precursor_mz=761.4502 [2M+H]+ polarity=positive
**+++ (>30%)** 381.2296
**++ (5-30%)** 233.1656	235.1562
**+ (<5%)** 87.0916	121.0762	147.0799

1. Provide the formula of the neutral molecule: C22H28N4O2
2. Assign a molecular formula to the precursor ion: C44H57N8O4+
3. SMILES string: O=C(CCCc1ccccc1)N1CCN(C(=O)C2CCc3cn[nH]c3C2)CC1
4. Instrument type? Bruker timsTOF Pro 2
5. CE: 20/40/60 eV combined
6. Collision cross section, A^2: 267.9
